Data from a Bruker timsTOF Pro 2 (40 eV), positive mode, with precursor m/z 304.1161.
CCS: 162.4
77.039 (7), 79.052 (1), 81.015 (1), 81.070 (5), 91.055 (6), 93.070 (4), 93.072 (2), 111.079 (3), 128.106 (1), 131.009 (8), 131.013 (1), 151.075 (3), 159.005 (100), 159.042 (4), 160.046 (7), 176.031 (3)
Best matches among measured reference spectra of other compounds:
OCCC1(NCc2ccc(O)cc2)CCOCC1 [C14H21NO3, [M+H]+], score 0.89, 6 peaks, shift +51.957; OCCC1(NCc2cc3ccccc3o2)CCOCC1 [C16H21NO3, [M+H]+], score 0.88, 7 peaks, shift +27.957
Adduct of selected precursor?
[M+H]+
What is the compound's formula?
C14H16F3NO3
Assign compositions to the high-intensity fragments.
159.005 C7H2F3O+, 131.009 C6H2F3+, 91.055 C7H7+, 81.070 C6H9+, 77.039 C6H5+
Which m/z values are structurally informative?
77.039 = phenyl
Which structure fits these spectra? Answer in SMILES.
O=C(NCC1(CCO)CCOC1)c1cc(F)c(F)c(F)c1
